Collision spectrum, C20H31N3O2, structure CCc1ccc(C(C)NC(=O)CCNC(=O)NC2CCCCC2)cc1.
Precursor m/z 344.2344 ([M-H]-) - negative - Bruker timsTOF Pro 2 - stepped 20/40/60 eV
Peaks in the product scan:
219.1509:999 190.1232:471 202.1247:393 105.0702:59 344.2348:31
Collision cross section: 192.8
